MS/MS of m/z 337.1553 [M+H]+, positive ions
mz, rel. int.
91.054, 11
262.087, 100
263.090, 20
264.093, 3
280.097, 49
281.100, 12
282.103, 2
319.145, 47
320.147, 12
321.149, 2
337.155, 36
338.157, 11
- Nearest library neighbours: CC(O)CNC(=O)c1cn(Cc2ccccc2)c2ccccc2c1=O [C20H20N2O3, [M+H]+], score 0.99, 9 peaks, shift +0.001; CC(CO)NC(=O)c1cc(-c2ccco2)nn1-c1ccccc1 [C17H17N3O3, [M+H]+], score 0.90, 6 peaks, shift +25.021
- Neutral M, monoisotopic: 336.1474
- Which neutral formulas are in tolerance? C11H22FN6O3P (+1.5 ppm), C20H20N2O3 (+1.9 ppm), C12H24N4O5S (+3.8 ppm), C11H25N6O2PS (-5.1 ppm), C9H22F2N4O7 (+7.0 ppm); 52 CHNOPSFCl formulas within 10 ppm
- What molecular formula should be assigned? C20H20N2O3
- For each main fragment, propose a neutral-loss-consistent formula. 319.145 C20H19N2O2+; 262.087 C17H12NO2+; 91.054 C7H7+
- Losses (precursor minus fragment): H2O (water) to 319.145
- Diagnostic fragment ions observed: 91.054 = benzyl/tropylium
- Write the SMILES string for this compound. CC(CO)NC(=O)c1cn(Cc2ccccc2)c2ccccc2c1=O
- Known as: 1-benzyl-N-(1-hydroxypropan-2-yl)-4-oxo-1,4-dihydroquinoline-3-carboxamide
- Instrument: Bruker timsTOF Pro 2
- Collision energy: 20 eV
- CCS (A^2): 177.7
